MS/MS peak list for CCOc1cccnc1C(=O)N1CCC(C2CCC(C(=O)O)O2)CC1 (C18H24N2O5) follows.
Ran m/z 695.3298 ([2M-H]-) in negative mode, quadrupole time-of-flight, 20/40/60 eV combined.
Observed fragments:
s [30-100%]: [347.161]
m [5-30%]: [319.129]
w [0-5%]: [198.114 / 273.123]
